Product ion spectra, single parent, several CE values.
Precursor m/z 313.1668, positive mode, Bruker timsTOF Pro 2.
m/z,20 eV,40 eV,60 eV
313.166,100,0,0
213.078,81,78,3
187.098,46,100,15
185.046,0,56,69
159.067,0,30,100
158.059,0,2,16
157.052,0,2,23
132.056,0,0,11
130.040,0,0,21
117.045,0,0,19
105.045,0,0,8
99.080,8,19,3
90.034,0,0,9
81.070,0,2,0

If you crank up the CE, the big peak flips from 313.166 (C17H21N4O2+) to 159.067 (C8H7N4+).
1. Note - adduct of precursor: [M+H]+
2. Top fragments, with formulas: 213.078 C11H9N4O+, 187.098 C10H11N4+, 185.046 C9H5N4O+, 159.067 C8H7N4+, 157.052 C8H5N4+, 99.080 C6H11O+
3. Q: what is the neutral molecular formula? C17H20N4O2
4. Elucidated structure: C(#N)c1ccc2c(c1)nc(NC(=O)C1CCCOC1C)n2CC
